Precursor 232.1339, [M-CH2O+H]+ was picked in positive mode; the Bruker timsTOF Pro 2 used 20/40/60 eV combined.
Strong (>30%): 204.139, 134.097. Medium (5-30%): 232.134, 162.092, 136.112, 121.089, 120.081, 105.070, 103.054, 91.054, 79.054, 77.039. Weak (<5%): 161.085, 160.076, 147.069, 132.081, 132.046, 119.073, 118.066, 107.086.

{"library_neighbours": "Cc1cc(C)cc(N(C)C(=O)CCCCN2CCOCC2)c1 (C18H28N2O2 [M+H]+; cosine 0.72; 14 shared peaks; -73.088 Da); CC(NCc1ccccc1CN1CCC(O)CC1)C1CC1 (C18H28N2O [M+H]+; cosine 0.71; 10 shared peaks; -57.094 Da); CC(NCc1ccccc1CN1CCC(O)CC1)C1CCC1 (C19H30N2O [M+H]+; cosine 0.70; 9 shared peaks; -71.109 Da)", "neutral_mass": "261.1365", "formula": "C15H19NO3", "neutral_losses": "CO (carbon monoxide) to 204.139", "diagnostic_ions": "91.054 = benzyl/tropylium; 77.039 = phenyl", "groups": "amide, alcohol, benzene ring, morpholine", "smiles": "O=C(c1cccc(CO)c1)N1CCOCC1C1CC1"}
